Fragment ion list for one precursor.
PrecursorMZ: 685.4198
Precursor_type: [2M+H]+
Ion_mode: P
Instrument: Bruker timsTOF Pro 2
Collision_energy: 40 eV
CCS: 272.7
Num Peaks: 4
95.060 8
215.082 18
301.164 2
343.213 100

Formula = C19H26N4O2
Smiles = CC1CN(C(=O)c2ccc(OCc3nccn3C)cc2)CC1N(C)C
Name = N,N,4-trimethyl-1-{4-[(1-methyl-1H-imidazol-2-yl)methoxy]benzoyl}pyrrolidin-3-amine
